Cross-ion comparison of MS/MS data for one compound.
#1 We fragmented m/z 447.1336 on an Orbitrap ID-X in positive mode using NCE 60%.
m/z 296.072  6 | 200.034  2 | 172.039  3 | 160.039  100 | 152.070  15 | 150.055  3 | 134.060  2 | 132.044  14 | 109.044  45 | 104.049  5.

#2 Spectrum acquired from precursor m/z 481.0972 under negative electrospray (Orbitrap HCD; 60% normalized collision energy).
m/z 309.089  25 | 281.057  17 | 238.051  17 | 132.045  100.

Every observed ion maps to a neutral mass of 446.1263 from 447.1336 as [M+H]+; 446.1278 from 481.0972 as [M+Cl]-.
Question: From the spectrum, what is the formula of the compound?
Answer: C25H19FN2O5
Question: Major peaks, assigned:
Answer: from the [M+Cl]- precursor, 281.057 C15H9N2O4-; 238.051 C14H8NO3-; 132.045 C8H6NO-
Question: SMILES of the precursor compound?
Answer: O=C(Cc1ccc(F)cc1)Nc1c(C(=O)Nc2ccc3c(c2)OCCO3)oc2ccccc12
